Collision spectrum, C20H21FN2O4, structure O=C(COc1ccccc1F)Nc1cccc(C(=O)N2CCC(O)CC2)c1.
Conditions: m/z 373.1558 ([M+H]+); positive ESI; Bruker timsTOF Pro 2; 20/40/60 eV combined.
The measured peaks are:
m/z,Abund,Ion
84.081,0.03,C5H10N+
95.030,0.02,C6H4F+
104.050,0.32,
105.058,0.36,
125.041,0.05,C7H6FO+
132.045,0.08,
133.053,0.31,
160.040,0.09,
161.047,0.07,C9H7NO2+
168.081,0.02,
196.076,0.03,C13H10NO+
216.082,0.04,C13H11FNO+
244.077,0.05,C14H11FNO2+
272.072,1.00,C15H11FNO3+
355.145,0.07,C20H20FN2O3+
373.156,0.56,C20H22FN2O4+
CCS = 194.8
